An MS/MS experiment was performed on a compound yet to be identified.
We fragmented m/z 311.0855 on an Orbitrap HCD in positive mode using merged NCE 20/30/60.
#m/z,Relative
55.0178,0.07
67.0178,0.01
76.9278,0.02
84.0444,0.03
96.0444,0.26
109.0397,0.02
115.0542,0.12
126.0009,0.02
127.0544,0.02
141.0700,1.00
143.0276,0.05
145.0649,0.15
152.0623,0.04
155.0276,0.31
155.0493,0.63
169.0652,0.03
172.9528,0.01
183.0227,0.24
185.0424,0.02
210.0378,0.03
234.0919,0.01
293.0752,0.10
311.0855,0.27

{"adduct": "[M+H]+", "formula": "C17H14N2O2S", "groups": "ketone, thioether, benzene ring, pyrimidine", "smiles": "Cc1cc(=O)nc(SCC(=O)c2cccc3ccccc23)[nH]1"}
